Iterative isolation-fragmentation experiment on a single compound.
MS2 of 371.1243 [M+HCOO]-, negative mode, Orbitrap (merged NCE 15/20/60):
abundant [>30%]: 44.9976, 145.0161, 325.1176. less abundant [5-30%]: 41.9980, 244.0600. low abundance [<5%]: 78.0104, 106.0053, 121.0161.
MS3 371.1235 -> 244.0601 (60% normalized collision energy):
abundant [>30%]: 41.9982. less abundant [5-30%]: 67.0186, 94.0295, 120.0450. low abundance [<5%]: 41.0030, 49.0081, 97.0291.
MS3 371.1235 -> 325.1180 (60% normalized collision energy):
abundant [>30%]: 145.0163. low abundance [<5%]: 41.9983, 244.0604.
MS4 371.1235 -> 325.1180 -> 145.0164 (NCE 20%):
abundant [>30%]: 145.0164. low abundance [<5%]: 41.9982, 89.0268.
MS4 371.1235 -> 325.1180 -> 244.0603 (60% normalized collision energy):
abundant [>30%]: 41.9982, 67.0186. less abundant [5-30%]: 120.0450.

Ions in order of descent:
C19H19N2O6- -(CH2O2)-> C18H17N2O4- -(C10H14NO2)-> C8H3NO2-
What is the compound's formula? C18H18N2O4. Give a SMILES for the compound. C(C)(C)CNC(=O)c1ccc2c(c1)C(=O)N(Cc1ccco1)C2=O.
